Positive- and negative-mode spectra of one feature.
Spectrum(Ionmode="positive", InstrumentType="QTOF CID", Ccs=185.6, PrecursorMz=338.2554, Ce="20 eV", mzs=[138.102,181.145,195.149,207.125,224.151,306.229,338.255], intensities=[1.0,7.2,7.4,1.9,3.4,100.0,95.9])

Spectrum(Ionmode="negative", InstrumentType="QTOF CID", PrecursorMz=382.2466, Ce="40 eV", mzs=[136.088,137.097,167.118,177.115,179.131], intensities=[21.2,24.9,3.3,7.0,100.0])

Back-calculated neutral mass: 337.2481 from 338.2554 as [M+H]+; 337.2484 from 382.2466 as [M+HCOO]-.
Formula	C17H31N5O2
Fragments	from the [M+HCOO]- precursor, 179.131 C9H15N4-, 177.115 C9H13N4-, 167.118 C9H15N2O-, 136.088 C7H10N3-
Smiles	CCC(CC)(CNC(=O)N1CCn2c(C(C)C)nnc2C1C)OC
Name	N-(2-ethyl-2-methoxybutyl)-8-methyl-3-(propan-2-yl)-5H,6H,7H,8H-[1,2,4]triazolo[4,3-a]pyrazine-7-carboxamide
